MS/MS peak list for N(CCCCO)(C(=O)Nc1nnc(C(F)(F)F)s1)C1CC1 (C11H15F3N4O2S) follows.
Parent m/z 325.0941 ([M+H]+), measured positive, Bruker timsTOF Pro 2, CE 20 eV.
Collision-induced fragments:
73.0649;9.2 C4H9O+
112.1128;8.8 C7H14N+
130.1235;100.0 C7H16NO+
156.1033;2.8 C8H14NO2+
195.9790;14.6 C4HF3N3OS+
CCS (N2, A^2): 165.7
